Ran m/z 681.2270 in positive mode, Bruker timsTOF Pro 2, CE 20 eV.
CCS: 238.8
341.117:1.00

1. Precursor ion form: [2M+H]+
2. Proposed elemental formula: C15H20N2O5S
3. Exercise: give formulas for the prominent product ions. 341.117 C15H21N2O5S+
